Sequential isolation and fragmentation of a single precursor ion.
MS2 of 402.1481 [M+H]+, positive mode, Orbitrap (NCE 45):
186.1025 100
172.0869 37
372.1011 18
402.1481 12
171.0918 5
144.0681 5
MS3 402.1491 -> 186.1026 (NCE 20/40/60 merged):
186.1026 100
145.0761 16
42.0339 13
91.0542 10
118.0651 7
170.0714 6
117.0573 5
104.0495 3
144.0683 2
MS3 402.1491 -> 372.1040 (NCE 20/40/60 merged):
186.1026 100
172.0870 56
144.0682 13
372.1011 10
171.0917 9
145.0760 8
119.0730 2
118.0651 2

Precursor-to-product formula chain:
C20H24N3O4S+ -(C9H12O4S)-> C11H12N3+
C20H24N3O4S+ -(C2H6)-> C18H18N3O4S+
Q: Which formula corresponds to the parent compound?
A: C20H23N3O4S
Q: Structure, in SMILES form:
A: COc1cc(S(=O)(=O)NC(C)c2ccc(-n3ccnc3)cc2)c(OC)cc1C
